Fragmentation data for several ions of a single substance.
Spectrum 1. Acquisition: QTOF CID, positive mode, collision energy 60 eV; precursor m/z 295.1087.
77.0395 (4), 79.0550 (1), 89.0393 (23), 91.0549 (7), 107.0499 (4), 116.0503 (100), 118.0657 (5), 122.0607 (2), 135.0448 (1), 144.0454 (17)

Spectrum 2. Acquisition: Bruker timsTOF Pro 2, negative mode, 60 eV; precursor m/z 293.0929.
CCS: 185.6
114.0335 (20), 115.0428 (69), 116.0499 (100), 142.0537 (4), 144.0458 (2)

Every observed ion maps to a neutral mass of 294.1014 from 295.1087 as [M+H]+; 294.1002 from 293.0929 as [M-H]-.
FORMULA: C17H14N2O3
FRAGMENTS: from the [M-H]- precursor, 142.0537 C9H6N2-; 116.0499 C8H6N-; 115.0428 C8H5N-; 114.0335 C8H4N-
SMILES: Cc1ccc(C(=O)O)cc1NC(=O)c1ccc2cc[nH]c2c1
